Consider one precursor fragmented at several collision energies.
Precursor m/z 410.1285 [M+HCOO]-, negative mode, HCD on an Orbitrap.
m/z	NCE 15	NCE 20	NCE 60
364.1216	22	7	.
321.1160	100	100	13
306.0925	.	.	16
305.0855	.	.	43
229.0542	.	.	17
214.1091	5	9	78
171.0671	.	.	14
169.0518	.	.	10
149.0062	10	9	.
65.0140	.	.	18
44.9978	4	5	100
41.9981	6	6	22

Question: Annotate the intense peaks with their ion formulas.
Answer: 305.0855 C17H13N4S-; 229.0542 C11H9N4S-; 171.0671 C9H7N4-; 149.0062 C8H5OS-; 41.9981 CNO-
Question: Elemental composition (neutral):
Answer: C19H19N5OS
Question: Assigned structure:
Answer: CCc1c(C#N)c(SC(C(N)=O)c2ccccc2)nc(N(C)C)c1C#N
